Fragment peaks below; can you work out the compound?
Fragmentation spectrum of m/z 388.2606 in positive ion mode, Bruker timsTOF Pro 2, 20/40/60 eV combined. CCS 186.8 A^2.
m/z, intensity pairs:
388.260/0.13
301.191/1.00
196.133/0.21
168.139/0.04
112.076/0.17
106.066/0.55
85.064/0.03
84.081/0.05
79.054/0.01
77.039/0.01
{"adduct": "[M+H]+", "fragments": "301.191 C18H25N2O2+, 196.133 C11H18NO2+, 168.139 C10H18NO+, 112.076 C6H10NO+, 106.066 C7H8N+, 84.081 C5H10N+", "neutral_losses": "C4H9NO (morpholine) to 301.191", "diagnostic_ions": "84.081 = tetrahydropyridinium (piperidine type)", "formula": "C22H33N3O3", "rdbe": "8", "groups": "amide; tertiary amine; benzene ring; piperidine; morpholine", "smiles": "CC(C)(C)C(=O)N1CCC(C(=O)Nc2ccc(CN3CCOCC3)cc2)CC1", "name": "1-(2,2-dimethylpropanoyl)-N-{4-[(morpholin-4-yl)methyl]phenyl}piperidine-4-carboxamide"}
